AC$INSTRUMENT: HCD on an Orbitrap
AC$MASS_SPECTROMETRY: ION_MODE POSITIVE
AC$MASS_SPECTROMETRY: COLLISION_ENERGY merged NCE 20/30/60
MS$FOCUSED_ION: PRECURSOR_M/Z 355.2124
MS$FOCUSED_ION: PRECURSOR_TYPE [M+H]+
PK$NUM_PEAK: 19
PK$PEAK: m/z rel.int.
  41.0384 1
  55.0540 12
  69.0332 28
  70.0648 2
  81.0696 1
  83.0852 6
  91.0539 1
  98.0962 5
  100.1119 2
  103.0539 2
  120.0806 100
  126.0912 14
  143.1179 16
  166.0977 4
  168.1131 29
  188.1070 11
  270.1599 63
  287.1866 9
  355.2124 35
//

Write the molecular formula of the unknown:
C20H26N4O2
Identify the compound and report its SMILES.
O=C(NC(Cc1ccccc1)c1nnc(N2CCCCCC2)o1)C1CC1
